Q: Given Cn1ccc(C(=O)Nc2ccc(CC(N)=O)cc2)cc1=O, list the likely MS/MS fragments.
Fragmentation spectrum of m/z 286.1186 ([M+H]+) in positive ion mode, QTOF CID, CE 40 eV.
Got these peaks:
strong (>30%): 108.0452 [C6H6NO+] 136.0399 [C7H6NO2+]
medium (5-30%): 78.0344 [C5H4N+] 80.0504 [C5H6N+] 107.0497 135.0559 [C7H7N2O+] 241.0985 [C14H13N2O2+]
weak (<5%): 106.0658 [C7H8N+] 213.1020 [C13H13N2O+]
